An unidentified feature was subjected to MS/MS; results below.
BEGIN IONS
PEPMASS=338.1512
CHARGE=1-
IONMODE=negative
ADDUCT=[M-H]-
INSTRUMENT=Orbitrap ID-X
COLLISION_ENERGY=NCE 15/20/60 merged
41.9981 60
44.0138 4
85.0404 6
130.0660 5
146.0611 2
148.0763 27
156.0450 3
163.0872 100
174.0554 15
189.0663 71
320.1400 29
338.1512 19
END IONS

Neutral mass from [M-H]-: 338.1512 + 1.0073 = 339.1585 Da.
Even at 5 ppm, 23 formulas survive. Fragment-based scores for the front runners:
C19H21N3O3 +0.5 ppm, 99%
C16H22FN3O4 -2.8 ppm, 99%
C13H22N7O2P +3.6 ppm, 91%
Tie-break: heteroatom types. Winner C19H21N3O3 (+0.5 ppm, RDBE 11); runner-up C16H22FN3O4 needs more element kinds.
Consistent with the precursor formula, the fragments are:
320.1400 C19H18N3O2-, loss of water (H2O)
189.0663 C10H9N2O2-, loss of C9H11NO
163.0872 C9H11N2O-, loss of C10H9NO2
148.0763 C9H10NO-, loss of C10H10N2O2
41.9981 CNO-, loss of C18H20N2O2; cyanate
Assign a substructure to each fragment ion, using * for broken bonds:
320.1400 *C1Cc2ccccc2C1NC(=O)NCCNC(=O)c1ccccc1
163.0872 *NCCNC(=O)c1ccccc1
Formula C19H21N3O3 - structure O=C(NCCNC(=O)c1ccccc1)NC1c2ccccc2CC1O.
